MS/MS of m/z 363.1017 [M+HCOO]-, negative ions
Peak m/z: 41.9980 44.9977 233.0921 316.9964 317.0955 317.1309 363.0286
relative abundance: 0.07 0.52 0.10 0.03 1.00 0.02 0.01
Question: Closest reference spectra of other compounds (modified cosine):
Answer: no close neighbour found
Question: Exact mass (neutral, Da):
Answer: 318.1038
Question: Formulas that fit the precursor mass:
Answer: C16H18N2O3S (-1.0 ppm), C16H15F5O (-2.5 ppm), C11H18F4N2O2S (+3.1 ppm); 34 CHNOPSFCl formulas within 5 ppm
Question: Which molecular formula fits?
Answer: C16H18N2O3S
Question: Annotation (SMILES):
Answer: COc1c(C)cccc1C(=O)NCCNC(=O)c1cccs1
Question: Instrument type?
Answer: Orbitrap ID-X
Question: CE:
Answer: NCE 20
